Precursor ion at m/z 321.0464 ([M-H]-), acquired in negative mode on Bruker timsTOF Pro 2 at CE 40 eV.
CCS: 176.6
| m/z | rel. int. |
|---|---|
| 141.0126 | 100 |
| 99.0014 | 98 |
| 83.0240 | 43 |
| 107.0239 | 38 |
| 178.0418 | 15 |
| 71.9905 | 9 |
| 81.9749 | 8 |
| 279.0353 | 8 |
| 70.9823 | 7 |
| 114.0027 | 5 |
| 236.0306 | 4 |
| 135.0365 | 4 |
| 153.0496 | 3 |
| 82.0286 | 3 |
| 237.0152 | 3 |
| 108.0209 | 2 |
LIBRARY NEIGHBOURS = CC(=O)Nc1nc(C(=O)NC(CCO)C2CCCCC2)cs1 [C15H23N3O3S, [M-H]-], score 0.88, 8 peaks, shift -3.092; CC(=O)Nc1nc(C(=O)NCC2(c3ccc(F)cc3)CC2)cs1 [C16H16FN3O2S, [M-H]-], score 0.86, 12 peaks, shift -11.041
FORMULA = C13H11FN4O3S
SMILES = CC(=O)Nc1nc(C(=O)Nc2ccc(F)c(C(N)=O)c2)cs1
